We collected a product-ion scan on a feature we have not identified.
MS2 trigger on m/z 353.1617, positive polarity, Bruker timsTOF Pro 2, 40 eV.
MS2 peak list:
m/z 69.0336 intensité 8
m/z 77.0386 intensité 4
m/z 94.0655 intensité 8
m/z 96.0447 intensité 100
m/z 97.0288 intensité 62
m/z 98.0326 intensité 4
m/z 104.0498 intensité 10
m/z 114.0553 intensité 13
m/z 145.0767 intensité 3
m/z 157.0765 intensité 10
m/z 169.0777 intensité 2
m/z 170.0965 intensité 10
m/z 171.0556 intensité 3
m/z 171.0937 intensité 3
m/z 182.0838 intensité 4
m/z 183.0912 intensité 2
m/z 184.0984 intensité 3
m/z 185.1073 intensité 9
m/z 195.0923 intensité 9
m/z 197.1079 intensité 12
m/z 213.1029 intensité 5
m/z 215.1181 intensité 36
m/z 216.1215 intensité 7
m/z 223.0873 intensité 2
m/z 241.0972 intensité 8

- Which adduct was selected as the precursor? [M+H]+
- State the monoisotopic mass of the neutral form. 352.1535
- Molecular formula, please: C19H20N4O3
- Double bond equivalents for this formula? 12
- Substructures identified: amide; benzene ring; pyrazole
- Write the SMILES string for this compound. Cc1ocnc1CNC(=O)C1CCOC1c1cnn(-c2ccccc2)c1
